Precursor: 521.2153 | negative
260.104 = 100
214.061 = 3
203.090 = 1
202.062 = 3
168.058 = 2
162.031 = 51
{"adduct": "[2M-H]-", "formula": "C13H15N3O3", "rdbe": "8", "smiles": "O(C)CC(C)=CCn1c(-c2ccncc2)noc1=O", "instrument": "Bruker timsTOF Pro 2", "collision_energy": "stepped 20/40/60 eV", "ccs": "228.7"}
